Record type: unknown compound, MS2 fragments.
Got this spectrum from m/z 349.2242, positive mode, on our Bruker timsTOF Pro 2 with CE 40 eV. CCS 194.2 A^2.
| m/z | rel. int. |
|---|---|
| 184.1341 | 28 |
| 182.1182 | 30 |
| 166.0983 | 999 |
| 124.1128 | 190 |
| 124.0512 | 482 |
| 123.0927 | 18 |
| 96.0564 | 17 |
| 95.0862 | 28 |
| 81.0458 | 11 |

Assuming [M+H]+, subtracting the adduct gives 349.2242 - 1.0073 = 348.2169 Da for the neutral.
Elemental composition C18H28N4O3 (+2.2 ppm, RDBE 7), picked from 22 formulas within 10 ppm.
Candidate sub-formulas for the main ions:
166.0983 C8H12N3O+, loss of C10H17NO2
124.1128 C8H14N+, loss of C10H15N3O3
124.0512 C5H6N3O+, loss of C13H23NO2
Substructure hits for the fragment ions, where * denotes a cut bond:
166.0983 *C(=O)Nc1cn(C)nc1C(C)C
124.1128 *N1CC2CCCCC2(*)C1
124.0512 *C(=O)Nc1cn(C)nc1*
Thus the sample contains methyl (3aS,7aS)-2-{[1-methyl-3-(propan-2-yl)-1H-pyrazol-4-yl]carbamoyl}-octahydro-1H-isoindole-3a-carboxylate (C18H28N4O3), drawn as COC(=O)C12CCCCC1CN(C(=O)Nc1cn(C)nc1C(C)C)C2.
Isomeric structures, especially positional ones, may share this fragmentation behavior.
